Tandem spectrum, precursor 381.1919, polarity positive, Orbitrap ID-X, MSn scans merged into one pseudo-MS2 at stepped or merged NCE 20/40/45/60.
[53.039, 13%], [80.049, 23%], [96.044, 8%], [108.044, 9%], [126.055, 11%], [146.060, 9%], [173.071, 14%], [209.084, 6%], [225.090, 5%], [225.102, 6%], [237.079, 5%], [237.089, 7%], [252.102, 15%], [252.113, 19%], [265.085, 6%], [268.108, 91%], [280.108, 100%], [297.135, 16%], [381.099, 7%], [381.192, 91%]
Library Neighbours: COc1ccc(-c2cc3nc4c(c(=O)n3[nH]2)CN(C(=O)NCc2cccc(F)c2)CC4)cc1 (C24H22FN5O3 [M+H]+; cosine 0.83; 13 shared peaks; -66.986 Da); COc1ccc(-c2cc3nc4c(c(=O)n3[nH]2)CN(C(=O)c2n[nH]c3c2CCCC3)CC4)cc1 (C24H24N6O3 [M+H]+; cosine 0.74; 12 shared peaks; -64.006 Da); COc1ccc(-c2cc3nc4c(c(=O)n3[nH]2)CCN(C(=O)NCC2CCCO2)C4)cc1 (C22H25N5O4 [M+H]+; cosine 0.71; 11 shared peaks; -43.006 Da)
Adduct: [M+H]+
Formula: C21H24N4O3
Fragments: 280.108 C16H14N3O2+; 268.108 C15H14N3O2+; 80.049 C5H6N+
Groups: amide, methoxy, benzene ring, pyrazole, pyrimidine
Smiles: COc1ccc(-c2cc3nc4c(c(=O)n3[nH]2)CN(C(=O)CC(C)C)CC4)cc1
